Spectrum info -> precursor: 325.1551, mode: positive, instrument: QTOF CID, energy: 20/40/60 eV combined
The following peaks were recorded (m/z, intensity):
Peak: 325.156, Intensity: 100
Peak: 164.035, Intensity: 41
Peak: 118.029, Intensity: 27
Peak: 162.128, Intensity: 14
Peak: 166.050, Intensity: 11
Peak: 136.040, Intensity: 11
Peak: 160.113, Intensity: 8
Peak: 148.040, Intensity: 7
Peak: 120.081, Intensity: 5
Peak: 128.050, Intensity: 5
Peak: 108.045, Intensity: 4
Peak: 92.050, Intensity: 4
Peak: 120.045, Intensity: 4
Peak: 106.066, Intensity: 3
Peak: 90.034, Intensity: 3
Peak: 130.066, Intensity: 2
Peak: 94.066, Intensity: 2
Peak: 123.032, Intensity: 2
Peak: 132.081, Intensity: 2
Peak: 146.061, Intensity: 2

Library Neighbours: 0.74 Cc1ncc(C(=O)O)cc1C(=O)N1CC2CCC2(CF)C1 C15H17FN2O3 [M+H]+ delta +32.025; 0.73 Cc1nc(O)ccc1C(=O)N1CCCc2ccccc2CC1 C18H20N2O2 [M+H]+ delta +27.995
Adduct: [M+H]+
Formula: C19H20N2O3
Smiles: Cc1c(C(=O)O)cncc1C(=O)N1CCCC(C)c2ccccc21
